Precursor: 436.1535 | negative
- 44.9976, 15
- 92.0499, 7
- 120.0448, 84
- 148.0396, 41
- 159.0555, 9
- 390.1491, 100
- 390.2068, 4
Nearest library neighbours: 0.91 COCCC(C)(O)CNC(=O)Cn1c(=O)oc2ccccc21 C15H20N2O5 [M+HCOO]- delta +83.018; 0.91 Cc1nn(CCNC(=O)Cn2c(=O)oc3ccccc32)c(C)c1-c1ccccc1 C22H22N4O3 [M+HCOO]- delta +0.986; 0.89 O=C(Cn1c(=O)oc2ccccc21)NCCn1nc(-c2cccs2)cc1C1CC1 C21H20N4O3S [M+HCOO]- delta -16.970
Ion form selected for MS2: [M+HCOO]-
Provide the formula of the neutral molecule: C19H25N3O4S
Annotate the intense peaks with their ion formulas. 390.1491 C19H24N3O4S-, 159.0555 C9H7N2O-, 148.0396 C8H6NO2-, 120.0448 C7H6NO-, 92.0499 C6H6N-
Compound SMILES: O1CCN(C2(CNC(=O)Cn3c(=O)oc4ccccc43)CCSCC2)CC1
Instrument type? Orbitrap ID-X
Energy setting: merged NCE 15/20/60
